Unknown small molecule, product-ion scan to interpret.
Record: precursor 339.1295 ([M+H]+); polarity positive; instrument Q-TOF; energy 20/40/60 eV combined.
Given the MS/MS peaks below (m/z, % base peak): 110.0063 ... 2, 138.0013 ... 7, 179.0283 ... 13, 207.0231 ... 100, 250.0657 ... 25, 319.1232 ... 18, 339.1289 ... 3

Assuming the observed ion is [M+H]+, M is 339.1295 - 1.0073 = 338.1222 Da.
Formula: C15H19FN4O2S, +2.8 ppm, RDBE 8 (one of 70 candidates at 10 ppm).
Candidate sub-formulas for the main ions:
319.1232 C15H19N4O2S+, loss of hydrogen fluoride (FH)
250.0657 C11H12N3O2S+, loss of C4H8FN
207.0231 C9H7N2O2S+, loss of C6H13FN2
Each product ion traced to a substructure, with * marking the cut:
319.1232 *C1(C)CNCCN(C(=O)c2sc3ncn(C)c(=O)c3c2C)C1
207.0231 *C(=O)c1sc2ncn(C)c(=O)c2c1C
The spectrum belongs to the C15H19FN4O2S compound Cc1c(C(=O)N2CCNCC(C)(F)C2)sc2ncn(C)c(=O)c12.
